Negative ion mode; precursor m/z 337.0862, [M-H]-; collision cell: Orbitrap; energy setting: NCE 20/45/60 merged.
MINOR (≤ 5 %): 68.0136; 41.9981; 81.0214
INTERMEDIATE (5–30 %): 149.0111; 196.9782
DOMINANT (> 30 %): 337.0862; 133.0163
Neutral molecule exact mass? 338.0936. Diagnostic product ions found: 41.9981 = cyanate. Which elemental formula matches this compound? C15H18N2O5S. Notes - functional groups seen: sulfonamide, benzene ring, morpholine. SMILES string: O=c1[nH]c2ccc(S(=O)(=O)N3CCOC4(CCCC4)C3)cc2o1.
